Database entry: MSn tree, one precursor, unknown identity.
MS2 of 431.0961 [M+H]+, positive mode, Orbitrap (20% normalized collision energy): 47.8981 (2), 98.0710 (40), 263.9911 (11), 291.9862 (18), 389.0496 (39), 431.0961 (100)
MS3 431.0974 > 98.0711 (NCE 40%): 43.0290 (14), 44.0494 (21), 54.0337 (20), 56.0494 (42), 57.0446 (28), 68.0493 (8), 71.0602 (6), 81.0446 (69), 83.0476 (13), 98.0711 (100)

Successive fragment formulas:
C17H24ClN4O3S2+ -(C13H16ClNO3S2)-> C4H8N3+
FORMULA: C17H23ClN4O3S2
SMILES: Cc1cc(NC(=O)C2CCN(S(=O)(=O)c3ccc(Cl)s3)CC2)n(C(C)C)n1
